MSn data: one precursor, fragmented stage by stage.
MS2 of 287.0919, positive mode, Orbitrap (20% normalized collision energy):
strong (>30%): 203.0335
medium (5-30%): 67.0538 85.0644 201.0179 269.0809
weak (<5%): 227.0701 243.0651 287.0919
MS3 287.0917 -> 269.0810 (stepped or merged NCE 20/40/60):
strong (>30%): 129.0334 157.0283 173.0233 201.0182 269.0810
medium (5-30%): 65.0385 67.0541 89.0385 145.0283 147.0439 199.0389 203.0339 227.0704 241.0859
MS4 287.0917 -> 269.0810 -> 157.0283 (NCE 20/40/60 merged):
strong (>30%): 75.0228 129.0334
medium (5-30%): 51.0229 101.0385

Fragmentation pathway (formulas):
C16H15O5+ -(H2O)-> C16H13O4+ -(C6H8O2)-> C10H5O2+
1. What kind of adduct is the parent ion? [M+H]+
2. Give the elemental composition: C16H14O5
3. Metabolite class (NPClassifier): Shikimates and Phenylpropanoids; Coumarins; Furocoumarins
4. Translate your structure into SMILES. CC1(C)OC1COc1c2occc2cc2ccc(=O)oc12
5. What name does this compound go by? Heraclenin
6. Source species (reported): Prangos uloptera, Ammi majus, Stauranthus perforatus and 15 more
